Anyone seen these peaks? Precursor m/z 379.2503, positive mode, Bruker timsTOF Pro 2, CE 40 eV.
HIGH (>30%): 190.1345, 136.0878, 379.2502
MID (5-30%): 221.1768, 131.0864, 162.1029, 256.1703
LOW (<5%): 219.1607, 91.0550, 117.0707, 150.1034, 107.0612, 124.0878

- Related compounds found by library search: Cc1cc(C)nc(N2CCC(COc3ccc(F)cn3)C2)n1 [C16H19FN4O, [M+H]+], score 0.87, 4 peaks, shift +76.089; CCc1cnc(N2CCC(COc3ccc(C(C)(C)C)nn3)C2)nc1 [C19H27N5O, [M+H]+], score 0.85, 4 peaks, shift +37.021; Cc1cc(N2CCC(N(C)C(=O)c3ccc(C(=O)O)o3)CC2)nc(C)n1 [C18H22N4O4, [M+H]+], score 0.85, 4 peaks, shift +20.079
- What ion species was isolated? [M+H]+
- Identify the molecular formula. C23H30N4O
- Do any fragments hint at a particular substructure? 91.0550 = benzyl/tropylium
- Which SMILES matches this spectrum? Cc1cc(N2CCC(N(C)C(=O)CC3CC3c3ccccc3)CC2)nc(C)n1
